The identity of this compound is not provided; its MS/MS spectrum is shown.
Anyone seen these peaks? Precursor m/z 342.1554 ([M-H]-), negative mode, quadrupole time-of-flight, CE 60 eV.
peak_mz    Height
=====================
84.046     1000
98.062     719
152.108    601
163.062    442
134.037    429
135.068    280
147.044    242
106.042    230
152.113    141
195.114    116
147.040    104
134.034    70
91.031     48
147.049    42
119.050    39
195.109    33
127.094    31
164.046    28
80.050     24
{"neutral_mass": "343.1644", "precursor_ion": "C17H20N5O3-", "fragments": "163.062 C7H7N4O-, 147.044 C9H7O2-, 84.046 C4H6NO-", "formula": "C17H21N5O3", "rdbe": "10", "groups": "amide, piperidine, furan", "smiles": "O=C(NCc1nc(-c2ccco2)n[nH]1)C1CCCN(C(=O)C2CC2)C1"}
